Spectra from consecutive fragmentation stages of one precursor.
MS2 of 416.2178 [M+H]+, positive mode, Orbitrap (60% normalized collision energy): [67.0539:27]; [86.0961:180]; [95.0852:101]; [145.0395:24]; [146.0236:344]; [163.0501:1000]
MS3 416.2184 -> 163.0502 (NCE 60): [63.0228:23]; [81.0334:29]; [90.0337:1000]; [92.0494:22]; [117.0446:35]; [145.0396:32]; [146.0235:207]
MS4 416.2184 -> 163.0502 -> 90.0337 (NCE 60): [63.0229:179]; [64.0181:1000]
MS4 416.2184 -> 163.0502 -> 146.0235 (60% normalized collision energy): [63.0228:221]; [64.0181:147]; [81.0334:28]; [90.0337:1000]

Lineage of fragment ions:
C22H30N3O5+ -(C14H23NO3)-> C8H7N2O2+ -(H3N)-> C8H4NO2+
formula: C22H29N3O5
smiles: CC(C)CC(NC(=O)C1CCC(Cn2c(=O)[nH]c3ccccc3c2=O)CC1)C(=O)O
